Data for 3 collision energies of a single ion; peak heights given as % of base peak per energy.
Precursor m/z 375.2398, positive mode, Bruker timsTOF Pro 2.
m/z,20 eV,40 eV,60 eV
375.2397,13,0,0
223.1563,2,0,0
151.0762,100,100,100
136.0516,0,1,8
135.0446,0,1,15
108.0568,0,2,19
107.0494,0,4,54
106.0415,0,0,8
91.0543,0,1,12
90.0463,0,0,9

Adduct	[M+H]+
Fragments	151.0762 C9H11O2+, 135.0446 C8H7O2+, 108.0568 C5H6N3+, 107.0494 C7H7O+, 91.0543 C7H7+
Formula	C20H30N4O3
Smiles	COc1ccc(CN2CCN(Cc3noc(C(C)(C)C)n3)CC2)cc1OC
